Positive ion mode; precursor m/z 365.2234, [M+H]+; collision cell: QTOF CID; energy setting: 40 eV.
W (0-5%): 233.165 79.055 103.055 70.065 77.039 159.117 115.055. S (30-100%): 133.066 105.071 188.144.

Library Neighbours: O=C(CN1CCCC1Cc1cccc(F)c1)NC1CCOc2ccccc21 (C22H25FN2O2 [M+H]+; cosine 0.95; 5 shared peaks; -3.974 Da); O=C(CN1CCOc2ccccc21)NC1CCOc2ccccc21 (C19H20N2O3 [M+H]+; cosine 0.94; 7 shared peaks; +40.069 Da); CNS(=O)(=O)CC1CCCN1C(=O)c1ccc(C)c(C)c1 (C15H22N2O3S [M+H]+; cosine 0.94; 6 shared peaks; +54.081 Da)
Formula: C23H28N2O2
Fragments: 233.165 C14H21N2O+, 188.144 C13H18N+, 133.066 C9H9O+, 105.071 C8H9+
Smiles: Cc1ccccc1CC1CCCN1CC(=O)NC1CCOc2ccccc21
Name: N-(3,4-dihydro-2H-1-benzopyran-4-yl)-2-{2-[(2-methylphenyl)methyl]pyrrolidin-1-yl}acetamide
